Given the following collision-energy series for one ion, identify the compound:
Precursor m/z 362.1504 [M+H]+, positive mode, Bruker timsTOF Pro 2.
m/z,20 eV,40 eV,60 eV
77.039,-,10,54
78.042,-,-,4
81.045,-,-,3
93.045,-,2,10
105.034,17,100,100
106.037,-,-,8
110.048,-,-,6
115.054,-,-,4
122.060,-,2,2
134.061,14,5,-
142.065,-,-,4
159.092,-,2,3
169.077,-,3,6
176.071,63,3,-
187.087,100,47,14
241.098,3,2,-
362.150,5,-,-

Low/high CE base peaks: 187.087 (C11H11N2O+) / 105.034 (C7H5O+).
{"formula": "C21H19N3O3", "smiles": "O=C(CCNC(=O)c1ccccc1)Nc1cccnc1Oc1ccccc1", "name": "N-(2-phenoxypyridin-3-yl)-3-(phenylformamido)propanamide"}
